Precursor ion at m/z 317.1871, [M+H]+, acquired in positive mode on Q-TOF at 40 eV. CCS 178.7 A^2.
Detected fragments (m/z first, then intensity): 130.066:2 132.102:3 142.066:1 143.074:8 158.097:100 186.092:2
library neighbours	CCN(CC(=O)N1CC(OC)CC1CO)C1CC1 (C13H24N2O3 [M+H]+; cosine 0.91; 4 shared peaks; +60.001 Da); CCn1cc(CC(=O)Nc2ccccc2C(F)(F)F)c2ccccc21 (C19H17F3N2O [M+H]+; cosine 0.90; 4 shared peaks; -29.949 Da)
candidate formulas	C18H24N2O3 (+3.6 ppm), C13H22F2N6O (-7.9 ppm), C18H27ClF2 (+9.1 ppm); 25 CHNOPSFCl formulas within 10 ppm
formula	C18H24N2O3
fragments	158.097 C11H12N+; 143.074 C10H9N+
groups	carboxylic acid, amide, benzene ring, indole
smiles	CCc1cccc2c(CC(=O)N(CC)CC(C)C(=O)O)c[nH]c12
